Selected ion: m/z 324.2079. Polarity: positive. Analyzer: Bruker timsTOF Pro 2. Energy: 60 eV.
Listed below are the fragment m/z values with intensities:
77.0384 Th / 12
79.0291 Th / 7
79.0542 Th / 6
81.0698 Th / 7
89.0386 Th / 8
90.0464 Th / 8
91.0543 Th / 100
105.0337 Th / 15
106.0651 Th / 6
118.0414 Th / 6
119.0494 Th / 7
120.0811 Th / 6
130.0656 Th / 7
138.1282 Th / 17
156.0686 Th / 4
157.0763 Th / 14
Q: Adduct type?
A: [M+H]+
Q: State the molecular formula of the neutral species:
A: C20H25N3O
Q: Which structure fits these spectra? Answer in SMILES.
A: O=C(c1ccc(Cn2cccn2)cc1)N1CCCC2CCCCC21
Q: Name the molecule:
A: 1-{4-[(1H-pyrazol-1-yl)methyl]benzoyl}-decahydroquinoline
